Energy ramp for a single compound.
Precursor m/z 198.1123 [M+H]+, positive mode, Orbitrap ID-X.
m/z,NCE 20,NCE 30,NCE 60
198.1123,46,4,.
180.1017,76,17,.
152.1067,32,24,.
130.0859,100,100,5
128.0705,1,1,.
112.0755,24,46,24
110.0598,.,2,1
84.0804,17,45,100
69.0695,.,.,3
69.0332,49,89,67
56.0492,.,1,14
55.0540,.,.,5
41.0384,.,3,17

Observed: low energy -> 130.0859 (C6H12NO2+) base peak; high energy -> 84.0804 (C5H10N+) base peak.
{"fragments": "180.1017 C10H14NO2+, 152.1067 C9H14NO+, 130.0859 C6H12NO2+, 112.0755 C6H10NO+, 84.0804 C5H10N+, 69.0332 C4H5O+, 56.0492 C3H6N+, 41.0384 C3H5+", "formula": "C10H15NO3", "smiles": "O=C(O)C1CCCN(C(=O)C2CC2)C1"}
